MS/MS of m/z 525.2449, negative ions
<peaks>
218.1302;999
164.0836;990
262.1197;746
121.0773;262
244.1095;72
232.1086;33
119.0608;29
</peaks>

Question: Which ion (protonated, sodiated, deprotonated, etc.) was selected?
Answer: [2M-H]-
Question: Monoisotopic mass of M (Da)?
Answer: 263.1270
Question: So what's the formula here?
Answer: C13H17N3O3
Question: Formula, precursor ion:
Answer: C26H33N6O6-
Question: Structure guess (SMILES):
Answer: O=C(O)C1CCN(C(=O)c2n[nH]c3c2CCCC3)C1
Question: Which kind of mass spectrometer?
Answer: Bruker timsTOF Pro 2
Question: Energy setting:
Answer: 60 eV
Question: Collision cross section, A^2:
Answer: 229.1
